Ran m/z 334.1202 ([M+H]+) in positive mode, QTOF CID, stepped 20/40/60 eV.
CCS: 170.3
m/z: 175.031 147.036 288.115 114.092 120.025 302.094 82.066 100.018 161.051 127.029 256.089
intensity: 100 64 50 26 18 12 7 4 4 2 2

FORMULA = C16H16FN3O4
SMILES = C(=O)(c1cc(F)cc2nccnc12)N1CCCC1(COC)C(=O)O
NAME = 1-(7-fluoroquinoxaline-5-carbonyl)-2-(methoxymethyl)pyrrolidine-2-carboxylic acid
